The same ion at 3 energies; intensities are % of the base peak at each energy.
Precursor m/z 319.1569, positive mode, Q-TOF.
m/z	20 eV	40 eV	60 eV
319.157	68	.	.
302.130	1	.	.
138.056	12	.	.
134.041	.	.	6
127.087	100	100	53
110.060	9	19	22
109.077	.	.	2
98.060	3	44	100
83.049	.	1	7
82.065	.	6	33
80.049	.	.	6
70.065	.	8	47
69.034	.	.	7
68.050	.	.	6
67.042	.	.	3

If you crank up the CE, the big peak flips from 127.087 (C6H11N2O+) to 98.060 (C5H8NO+).
ADDUCT: [M+H]+
FRAGMENTS: 138.056 C7H8NO2+; 127.087 C6H11N2O+; 110.060 C6H8NO+; 98.060 C5H8NO+; 82.065 C5H8N+; 70.065 C4H8N+
FORMULA: C16H19FN4O2
NAME: 1-({[(5-cyano-2-fluorophenyl)methyl](methyl)carbamoyl}methyl)pyrrolidine-3-carboxamide
SMILES: CN(Cc1cc(C#N)ccc1F)C(=O)CN1CCC(C(N)=O)C1
